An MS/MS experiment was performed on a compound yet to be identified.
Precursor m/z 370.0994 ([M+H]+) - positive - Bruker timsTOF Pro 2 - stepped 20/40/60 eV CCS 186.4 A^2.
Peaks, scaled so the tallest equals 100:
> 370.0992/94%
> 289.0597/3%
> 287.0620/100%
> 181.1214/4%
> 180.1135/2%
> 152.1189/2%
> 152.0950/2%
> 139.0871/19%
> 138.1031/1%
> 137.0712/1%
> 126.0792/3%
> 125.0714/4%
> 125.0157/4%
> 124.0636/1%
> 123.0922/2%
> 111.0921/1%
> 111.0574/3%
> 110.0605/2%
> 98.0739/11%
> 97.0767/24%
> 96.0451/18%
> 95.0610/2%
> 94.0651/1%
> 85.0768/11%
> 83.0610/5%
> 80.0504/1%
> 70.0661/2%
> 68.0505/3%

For [M+H]+ the neutral molecule weighs 370.0994 - 1.0073 = 369.0921.
formula_candidates=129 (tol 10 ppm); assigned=C16H20ClN3O3S; error=+2.0 ppm; rdbe=8
Interpretation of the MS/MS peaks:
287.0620 C12H16ClN2O2S+, loss of C4H5NO
139.0871 C7H11N2O+, loss of C9H10ClNO2S
125.0714 C6H9N2O+, loss of C10H12ClNO2S
125.0157 C7H6Cl+, loss of C9H15N3O3S; chlorobenzyl
97.0767 C5H9N2+, loss of C11H12ClNO3S
96.0451 C5H6NO+, loss of C11H15ClN2O2S
85.0768 C4H9N2+, loss of C12H12ClNO3S
83.0610 C4H7N2+, loss of C12H14ClNO3S
68.0505 C4H6N+, loss of C12H15ClN2O3S
Bond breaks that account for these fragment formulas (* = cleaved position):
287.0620 *CN1CCN(S(=O)(=O)c2cc(Cl)ccc2C)CC1
125.0157 *c1cc(Cl)ccc1C
97.0767 *CN1CCN(*)CC1
96.0451 *Cc1cc(C)no1
We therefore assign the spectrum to Cc1cc(CN2CCN(S(=O)(=O)c3cc(Cl)ccc3C)CC2)on1, a compound of formula C16H20ClN3O3S.
